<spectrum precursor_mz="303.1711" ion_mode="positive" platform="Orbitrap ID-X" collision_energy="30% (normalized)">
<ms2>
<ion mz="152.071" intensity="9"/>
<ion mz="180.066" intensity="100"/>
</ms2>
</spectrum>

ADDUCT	[M+H]+
NEUTRAL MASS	302.1630
FORMULA	C17H22N2O3
FRAGMENTS	180.066 C9H10NO3+; 152.071 C8H10NO2+
RDBE	8
SMILES	C12C=CC(C1)CC2CNC(=O)Cn1cc(OC)c(=O)cc1C
